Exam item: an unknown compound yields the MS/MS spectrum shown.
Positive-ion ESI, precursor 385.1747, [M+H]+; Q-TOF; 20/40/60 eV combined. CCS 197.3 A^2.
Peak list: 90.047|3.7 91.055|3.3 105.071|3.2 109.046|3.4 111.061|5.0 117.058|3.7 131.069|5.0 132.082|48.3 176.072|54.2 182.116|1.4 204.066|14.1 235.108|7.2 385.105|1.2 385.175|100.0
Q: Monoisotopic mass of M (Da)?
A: 384.1661
Q: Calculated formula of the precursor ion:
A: C19H24F3N2O3+
Q: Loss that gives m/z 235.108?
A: C7H9F3
Q: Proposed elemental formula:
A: C19H23F3N2O3
Q: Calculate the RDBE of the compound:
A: 8
Q: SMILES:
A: CN(C(=O)Cc1ccc(N2CCOC2=O)cc1)C1CCC(C(F)(F)F)CC1
Q: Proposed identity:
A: N-methyl-2-[4-(2-oxo-1,3-oxazolidin-3-yl)phenyl]-N-[(1s,4s)-4-(trifluoromethyl)cyclohexyl]acetamide
